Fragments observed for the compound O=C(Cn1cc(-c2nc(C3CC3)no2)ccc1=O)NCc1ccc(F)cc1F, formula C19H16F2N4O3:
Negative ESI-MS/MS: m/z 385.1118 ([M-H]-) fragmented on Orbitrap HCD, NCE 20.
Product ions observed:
41.998	7	CNO-
105.045	2	C6H5N2-
149.035	2	C7H5N2O2-
162.035	4
173.071	6
188.058	28	C10H8N2O2-
189.066	14
202.061	37	C10H8N3O2-
216.077	100	C11H10N3O2-
241.072	16	C12H9N4O2-
385.111	39	C19H15F2N4O3-
